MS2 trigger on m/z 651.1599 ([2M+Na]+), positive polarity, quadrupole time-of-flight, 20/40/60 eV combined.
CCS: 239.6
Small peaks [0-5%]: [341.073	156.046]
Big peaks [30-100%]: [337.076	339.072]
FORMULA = C14H19ClN2O2S
PRECURSOR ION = C28H38Cl2N4NaO4S2+
RDBE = 6
GROUPS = alcohol, urea, thioether, benzene ring, aryl chloride
SMILES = O=C(NCCc1ccccc1Cl)NCC1(O)CCSC1
